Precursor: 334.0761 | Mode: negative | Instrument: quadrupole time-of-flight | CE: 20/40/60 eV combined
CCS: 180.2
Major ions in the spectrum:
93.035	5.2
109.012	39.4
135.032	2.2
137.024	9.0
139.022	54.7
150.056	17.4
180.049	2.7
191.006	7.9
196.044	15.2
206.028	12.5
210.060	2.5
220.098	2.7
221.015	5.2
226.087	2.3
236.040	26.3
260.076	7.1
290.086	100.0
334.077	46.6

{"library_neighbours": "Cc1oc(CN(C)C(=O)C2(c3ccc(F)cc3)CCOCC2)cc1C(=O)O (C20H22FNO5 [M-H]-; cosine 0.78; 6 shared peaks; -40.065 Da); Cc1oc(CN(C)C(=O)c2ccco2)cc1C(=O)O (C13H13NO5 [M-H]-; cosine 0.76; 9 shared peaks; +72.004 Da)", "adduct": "[M-H]-", "formula": "C16H17NO5S", "fragments": "290.086 C15H16NO3S-, 139.022 C7H7OS-, 109.012 C6H5S-", "smiles": "Cc1oc(CN(C)C(=O)c2cc3c(s2)CCOC3)cc1C(=O)O"}
